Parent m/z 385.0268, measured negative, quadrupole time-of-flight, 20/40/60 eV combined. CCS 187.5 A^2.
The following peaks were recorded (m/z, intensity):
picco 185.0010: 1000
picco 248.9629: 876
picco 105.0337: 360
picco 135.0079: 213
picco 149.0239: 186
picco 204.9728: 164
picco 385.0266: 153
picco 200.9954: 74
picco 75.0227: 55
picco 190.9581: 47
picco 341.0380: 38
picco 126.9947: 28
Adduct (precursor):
[M-H]-
Predicted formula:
C15H15ClN2O6S
Detected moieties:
carboxylic acid, methoxy, aniline nitrogen, sulfonamide, benzene ring, aryl chloride
Structure, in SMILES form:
COc1cc(S(=O)(=O)Nc2c(C)noc2C2CC2)c(Cl)cc1C(=O)O
What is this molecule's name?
5-chloro-4-[(5-cyclopropyl-3-methyl-1,2-oxazol-4-yl)sulfamoyl]-2-methoxybenzoic acid
